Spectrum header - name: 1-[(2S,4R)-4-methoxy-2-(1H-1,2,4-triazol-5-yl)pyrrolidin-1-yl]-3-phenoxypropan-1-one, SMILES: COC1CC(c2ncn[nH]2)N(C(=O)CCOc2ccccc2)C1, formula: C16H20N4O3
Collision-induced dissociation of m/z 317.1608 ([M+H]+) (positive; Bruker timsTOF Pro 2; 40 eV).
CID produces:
mz	rel. int.	assignment
68.050	50	C4H6N+
70.040	73	C2H4N3+
74.061	25	C3H8NO+
77.039	23	C6H5+
78.034	5	C5H4N+
79.054	10	C6H7+
96.056	24	C4H6N3+
100.040	5	C4H6NO2+
100.077	74	C5H10NO+
107.050	55	C7H7O+
120.057	66	C6H6N3+
128.071	2	C6H10NO2+
135.068	2	C6H7N4+
137.083	68	C6H9N4+
149.061	8	C9H9O2+
169.109	100	C7H13N4O+
205.110	6	C10H13N4O+
CCS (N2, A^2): 171.2
